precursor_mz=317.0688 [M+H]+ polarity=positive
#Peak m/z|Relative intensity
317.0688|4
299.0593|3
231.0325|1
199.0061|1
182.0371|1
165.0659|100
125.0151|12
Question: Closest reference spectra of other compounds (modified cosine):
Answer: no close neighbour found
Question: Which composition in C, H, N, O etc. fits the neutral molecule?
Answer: C16H13ClN2O3
Question: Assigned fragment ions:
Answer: 165.0659 C8H9N2O2+, 125.0151 C7H6Cl+
Question: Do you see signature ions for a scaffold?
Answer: 125.0151 = chlorobenzyl
Question: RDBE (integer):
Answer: 11
Question: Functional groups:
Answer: amide, benzene ring, furan, aryl chloride
Question: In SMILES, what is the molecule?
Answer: O=C(Cc1ccccc1Cl)NCc1cc(-c2ccco2)on1
Question: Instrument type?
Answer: Orbitrap ID-X
Question: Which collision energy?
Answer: NCE 20
